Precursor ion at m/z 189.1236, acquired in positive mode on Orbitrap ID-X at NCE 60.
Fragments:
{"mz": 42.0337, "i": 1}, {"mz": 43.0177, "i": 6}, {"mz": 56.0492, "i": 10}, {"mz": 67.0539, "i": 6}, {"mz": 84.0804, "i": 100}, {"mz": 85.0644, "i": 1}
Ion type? [M+H]+. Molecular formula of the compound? C8H16N2O3. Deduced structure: CC(=O)NC(CCCCN)C(=O)O.
